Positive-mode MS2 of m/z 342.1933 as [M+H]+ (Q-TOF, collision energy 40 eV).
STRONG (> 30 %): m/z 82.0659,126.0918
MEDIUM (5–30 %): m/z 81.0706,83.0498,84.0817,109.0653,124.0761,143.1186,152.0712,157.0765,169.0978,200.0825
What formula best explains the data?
C18H23N5O2
Annotated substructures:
amide, urea, benzene ring, piperidine, pyrazole
Propose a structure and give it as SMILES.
NC(=O)CC1CCN(C(=O)NCc2cccc(-n3cccn3)c2)CC1
